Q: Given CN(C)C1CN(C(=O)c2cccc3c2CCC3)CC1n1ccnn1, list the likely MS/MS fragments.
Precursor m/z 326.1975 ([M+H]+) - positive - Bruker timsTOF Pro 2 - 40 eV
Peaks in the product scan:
>30%: 145.0653 / 117.0703
5-30%: 115.0548 / 91.0550
<5%: 109.0768 / 283.1685
Ion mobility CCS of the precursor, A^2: 178.3
